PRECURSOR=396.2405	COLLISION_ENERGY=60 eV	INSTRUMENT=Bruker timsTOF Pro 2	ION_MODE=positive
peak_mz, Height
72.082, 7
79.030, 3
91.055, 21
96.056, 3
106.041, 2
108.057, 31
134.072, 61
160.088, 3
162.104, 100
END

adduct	[M+H]+
fragments	162.104 C9H12N3+; 134.072 C7H8N3+; 108.057 C5H6N3+; 91.055 C7H7+; 72.082 C4H10N+
formula	C22H29N5O2
groups	amide; aniline nitrogen; benzene ring; piperidine; pyrimidine
smiles	n1cccnc1N1CCCC(NC(=O)C(CCC)NC(=O)Cc2ccccc2)C1
